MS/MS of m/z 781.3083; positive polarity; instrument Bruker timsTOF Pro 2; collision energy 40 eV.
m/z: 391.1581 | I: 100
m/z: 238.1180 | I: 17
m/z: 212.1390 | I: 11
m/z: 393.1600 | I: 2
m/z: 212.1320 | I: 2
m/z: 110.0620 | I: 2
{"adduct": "[2M+H]+", "formula": "C19H20F2N4O3", "smiles": "O=C(c1cc2c(F)c(F)ccc2[nH]1)N1CCC(N2C(=O)OC3CNCC32)CC1"}
